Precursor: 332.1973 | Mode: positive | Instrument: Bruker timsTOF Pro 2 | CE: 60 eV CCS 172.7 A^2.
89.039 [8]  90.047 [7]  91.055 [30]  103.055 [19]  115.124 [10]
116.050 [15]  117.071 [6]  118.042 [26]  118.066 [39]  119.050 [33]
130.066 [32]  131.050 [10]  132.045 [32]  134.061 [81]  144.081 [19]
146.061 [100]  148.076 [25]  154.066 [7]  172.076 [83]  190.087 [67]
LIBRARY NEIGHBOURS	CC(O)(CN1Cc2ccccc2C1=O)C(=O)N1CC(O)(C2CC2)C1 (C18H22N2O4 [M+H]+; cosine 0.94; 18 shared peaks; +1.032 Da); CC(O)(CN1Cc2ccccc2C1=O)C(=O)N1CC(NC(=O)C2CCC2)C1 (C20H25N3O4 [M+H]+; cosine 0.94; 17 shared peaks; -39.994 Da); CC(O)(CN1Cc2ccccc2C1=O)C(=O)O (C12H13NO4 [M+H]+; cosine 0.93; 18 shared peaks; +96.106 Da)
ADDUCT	[M+H]+
FORMULA	C18H25N3O3
FRAGMENTS	172.076 C11H10NO+; 146.061 C9H8NO+; 134.061 C8H8NO+
RDBE	8
SMILES	CN1CCCN(C(=O)C(C)(O)CN2Cc3ccccc3C2=O)CC1
